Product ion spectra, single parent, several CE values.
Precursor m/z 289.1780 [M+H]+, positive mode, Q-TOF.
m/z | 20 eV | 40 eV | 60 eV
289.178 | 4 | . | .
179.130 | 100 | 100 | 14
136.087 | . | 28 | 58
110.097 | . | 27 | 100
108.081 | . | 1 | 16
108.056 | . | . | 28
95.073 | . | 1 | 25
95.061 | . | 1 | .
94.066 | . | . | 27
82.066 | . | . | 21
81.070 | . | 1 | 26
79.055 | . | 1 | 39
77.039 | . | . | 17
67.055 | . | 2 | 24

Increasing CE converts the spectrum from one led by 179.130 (C9H15N4+) to one led by 110.097 (C7H12N+).
{"formula": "C14H20N6O", "smiles": "c1ncn(CC2CCCN(Cc3nc(C4CC4)no3)C2)n1"}
